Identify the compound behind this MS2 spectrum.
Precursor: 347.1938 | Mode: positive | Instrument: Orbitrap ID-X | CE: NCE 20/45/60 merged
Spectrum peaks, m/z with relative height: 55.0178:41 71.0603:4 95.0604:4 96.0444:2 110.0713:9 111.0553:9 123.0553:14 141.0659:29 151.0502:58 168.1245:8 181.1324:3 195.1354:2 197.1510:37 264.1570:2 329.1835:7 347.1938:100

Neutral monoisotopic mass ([M+H]+): 347.1938 - 1.0073 = 346.1865 Da
Formula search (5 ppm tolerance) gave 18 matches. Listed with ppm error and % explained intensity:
C15H22N8O2 -0.1 ppm, 100%
C12H23FN8O3 -3.4 ppm, 99%
C13H27N6O3P -4.9 ppm, 100%
Tied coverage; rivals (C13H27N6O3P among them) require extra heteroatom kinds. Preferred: C15H22N8O2, -0.1 ppm, RDBE 9.
Fragment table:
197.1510 C8H17N6+, loss of C7H6N2O2
168.1245 C7H14N5+, loss of C8H9N3O2
151.0502 C7H7N2O2+, loss of C8H16N6
123.0553 C6H7N2O+, loss of C9H16N6O
111.0553 C5H7N2O+, loss of C10H16N6O
110.0713 C5H8N3+, loss of C10H15N5O2
55.0178 C3H3O+, loss of C12H20N8O
Substructure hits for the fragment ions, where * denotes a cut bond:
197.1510 *NCc1nc(N(C)C)nc(N(C)C)n1
168.1245 *c1nc(N(C)C)nc(N(C)C)n1
151.0502 *C(=O)Cn1cnc(C)cc1=O
123.0553 *Cn1cnc(C)cc1=O
Identified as n1c(N(C)C)nc(CNC(=O)Cn2cnc(C)cc2=O)nc1N(C)C (molecular formula C15H22N8O2).
